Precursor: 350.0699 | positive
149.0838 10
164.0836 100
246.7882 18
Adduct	[M+H]+
Formula	C16H15NO6S
Fragments	149.0838 C9H11NO+
Name	4-[2-(1,3-dioxaindane-5-sulfonamido)ethyl]benzoic acid
Smiles	c1cc2c(cc1S(=O)(=O)NCCc1ccc(C(=O)O)cc1)OCO2
Instrument	Bruker timsTOF Pro 2
Collision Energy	60 eV
Ccs	183.3
